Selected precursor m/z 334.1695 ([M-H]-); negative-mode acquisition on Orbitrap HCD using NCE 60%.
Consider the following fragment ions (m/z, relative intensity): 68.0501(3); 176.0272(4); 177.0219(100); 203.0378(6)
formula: C18H26ClN3O
class: Quinolines and derivatives / Aminoquinolines and derivatives
smiles: CCN(CCO)CCCC(C)Nc1ccnc2cc(Cl)ccc12
name: Hydroxychloroquine
